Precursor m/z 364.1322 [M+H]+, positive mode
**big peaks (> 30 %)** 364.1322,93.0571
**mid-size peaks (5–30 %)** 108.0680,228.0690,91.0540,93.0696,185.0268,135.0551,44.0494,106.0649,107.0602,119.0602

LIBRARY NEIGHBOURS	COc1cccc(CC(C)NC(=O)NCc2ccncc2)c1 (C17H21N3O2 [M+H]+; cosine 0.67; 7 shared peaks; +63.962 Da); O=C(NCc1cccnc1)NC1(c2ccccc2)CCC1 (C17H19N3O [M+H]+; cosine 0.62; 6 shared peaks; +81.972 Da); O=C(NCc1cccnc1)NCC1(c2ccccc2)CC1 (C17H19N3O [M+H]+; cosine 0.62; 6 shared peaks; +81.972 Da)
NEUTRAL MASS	363.1253
FORMULA	C17H21N3O4S
PRECURSOR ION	C17H22N3O4S+
SMILES	COc1ccc(C)cc1S(=O)(=O)N(C)CC(=O)NCc1ccncc1
INSTRUMENT	Orbitrap ID-X
COLLISION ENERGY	stepped or merged NCE 20/30/60
